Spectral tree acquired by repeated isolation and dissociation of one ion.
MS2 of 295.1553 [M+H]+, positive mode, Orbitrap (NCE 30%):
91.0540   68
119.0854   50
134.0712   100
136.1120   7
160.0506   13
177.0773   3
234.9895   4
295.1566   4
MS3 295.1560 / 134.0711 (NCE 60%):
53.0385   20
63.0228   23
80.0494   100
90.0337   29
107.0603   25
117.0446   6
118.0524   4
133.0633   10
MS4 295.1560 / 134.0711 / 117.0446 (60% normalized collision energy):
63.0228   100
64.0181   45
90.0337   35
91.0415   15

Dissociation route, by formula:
C17H19N4O+, minus C10H11NO gives C7H8N3+, minus H3N gives C7H5N2+
Question: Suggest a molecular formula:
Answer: C17H18N4O
Question: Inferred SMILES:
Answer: CC(CNC(=O)Nc1ccc2[nH]ncc2c1)c1ccccc1
